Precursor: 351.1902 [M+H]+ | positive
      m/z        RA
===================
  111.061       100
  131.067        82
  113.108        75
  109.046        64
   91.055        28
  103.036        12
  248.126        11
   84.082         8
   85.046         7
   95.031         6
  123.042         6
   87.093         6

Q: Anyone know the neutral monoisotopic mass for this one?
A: 350.1817
Q: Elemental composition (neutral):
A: C16H25F3N2O3
Q: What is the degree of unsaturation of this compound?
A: 4
Q: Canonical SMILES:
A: CC(CC(=O)O)N1CCN(C(=O)C2CCCC(C(F)(F)F)C2)CC1
Q: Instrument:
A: Bruker timsTOF Pro 2
Q: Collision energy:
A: 60 eV
Q: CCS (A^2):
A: 184.7
